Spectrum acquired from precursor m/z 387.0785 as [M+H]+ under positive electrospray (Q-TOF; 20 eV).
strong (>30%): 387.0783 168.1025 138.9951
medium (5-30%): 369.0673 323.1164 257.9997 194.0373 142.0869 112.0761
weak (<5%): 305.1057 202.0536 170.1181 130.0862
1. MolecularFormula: C16H19ClN2O5S
2. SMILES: O=C(O)C1CCCN(S(=O)(=O)C2CN(C(=O)c3cccc(Cl)c3)C2)C1
